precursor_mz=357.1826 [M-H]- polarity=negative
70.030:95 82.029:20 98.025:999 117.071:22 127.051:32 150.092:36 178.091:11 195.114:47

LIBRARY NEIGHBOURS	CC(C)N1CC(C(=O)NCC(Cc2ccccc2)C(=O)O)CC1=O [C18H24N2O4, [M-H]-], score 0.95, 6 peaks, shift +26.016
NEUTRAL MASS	358.1893
CANDIDATE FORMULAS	C20H26N2O4 (+1.7 ppm), C11H25F3N8S (+6.6 ppm), C15H24F2N6O2 (-8.4 ppm); 55 CHNOPSFCl formulas within 10 ppm
FORMULA	C20H26N2O4
FRAGMENTS	195.114 C10H15N2O2-; 150.092 C9H12NO-; 127.051 C5H7N2O2-; 98.025 C4H4NO2-; 70.030 C3H4NO-
SMILES	O=C(O)C(CNC(=O)C1CC(=O)N(C2CCCC2)C1)Cc1ccccc1
INSTRUMENT	Bruker timsTOF Pro 2
COLLISION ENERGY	60 eV
CCS	194.9
